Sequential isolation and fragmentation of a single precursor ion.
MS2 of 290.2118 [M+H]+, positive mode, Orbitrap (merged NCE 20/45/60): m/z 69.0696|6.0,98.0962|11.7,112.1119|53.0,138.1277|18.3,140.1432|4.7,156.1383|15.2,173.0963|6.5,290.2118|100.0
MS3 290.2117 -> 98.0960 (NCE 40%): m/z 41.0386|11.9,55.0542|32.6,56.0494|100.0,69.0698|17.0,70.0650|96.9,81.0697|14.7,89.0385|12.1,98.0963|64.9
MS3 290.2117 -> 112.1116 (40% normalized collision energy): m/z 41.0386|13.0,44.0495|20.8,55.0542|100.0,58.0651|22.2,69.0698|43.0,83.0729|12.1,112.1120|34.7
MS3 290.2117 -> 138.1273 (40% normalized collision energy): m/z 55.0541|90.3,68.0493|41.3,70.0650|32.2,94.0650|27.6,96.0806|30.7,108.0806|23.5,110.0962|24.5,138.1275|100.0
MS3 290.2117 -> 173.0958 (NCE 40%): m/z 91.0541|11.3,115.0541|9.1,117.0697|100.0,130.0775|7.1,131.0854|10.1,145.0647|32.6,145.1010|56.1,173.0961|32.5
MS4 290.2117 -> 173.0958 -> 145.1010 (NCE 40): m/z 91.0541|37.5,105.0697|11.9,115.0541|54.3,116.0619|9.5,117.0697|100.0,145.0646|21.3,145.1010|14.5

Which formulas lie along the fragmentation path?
C18H28NO2+ -(C12H16O2)-> C6H12N+
C18H28NO2+ -(C11H14O2)-> C7H14N+
C18H28NO2+ -(C9H12O2)-> C9H16N+
C18H28NO2+ -(C6H15NO)-> C12H13O+ -(CO)-> C11H13+
1. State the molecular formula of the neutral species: C18H27NO2
2. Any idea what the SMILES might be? CC1CCCN(CC(O)COc2ccc3c(c2)CCC3)C1
